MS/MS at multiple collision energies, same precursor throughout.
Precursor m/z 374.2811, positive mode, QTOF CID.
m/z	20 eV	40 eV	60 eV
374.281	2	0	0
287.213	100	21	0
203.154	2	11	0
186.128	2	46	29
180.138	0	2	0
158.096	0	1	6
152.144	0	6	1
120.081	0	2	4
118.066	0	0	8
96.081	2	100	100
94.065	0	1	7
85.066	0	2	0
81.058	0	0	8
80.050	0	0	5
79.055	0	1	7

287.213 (C18H27N2O+) dominates at low energy and 96.081 (C6H10N+) at high energy.
- Adduct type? [M+H]+
- Assign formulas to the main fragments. 287.213 C18H27N2O+; 203.154 C13H19N2+; 186.128 C13H16N+; 96.081 C6H10N+
- Chemical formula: C22H35N3O2
- Write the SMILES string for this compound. CC(C)CC(=O)N1CCC(CNc2ccccc2CN2CCOCC2)CC1
